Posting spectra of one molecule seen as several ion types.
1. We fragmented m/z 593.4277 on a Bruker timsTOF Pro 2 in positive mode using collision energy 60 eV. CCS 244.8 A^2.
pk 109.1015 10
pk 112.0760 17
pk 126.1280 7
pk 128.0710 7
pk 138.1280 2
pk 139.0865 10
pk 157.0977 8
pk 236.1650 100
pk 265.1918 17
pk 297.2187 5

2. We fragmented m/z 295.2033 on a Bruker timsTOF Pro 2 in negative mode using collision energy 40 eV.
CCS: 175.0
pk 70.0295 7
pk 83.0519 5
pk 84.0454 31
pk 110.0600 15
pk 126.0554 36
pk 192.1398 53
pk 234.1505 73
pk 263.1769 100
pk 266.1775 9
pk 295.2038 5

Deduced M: 296.2102 from 593.4277 as [2M+H]+; 296.2106 from 295.2033 as [M-H]-.
formula: C16H28N2O3
fragments: from the [2M+H]+ precursor, 265.1918 C15H25N2O2+, 236.1650 C14H22NO2+, 139.0865 C7H11N2O+, 112.0760 C6H10NO+, 109.1015 C8H13+
smiles: COCCC1(CNC(=O)C2(C)CCC(=O)NC2)CCCC1
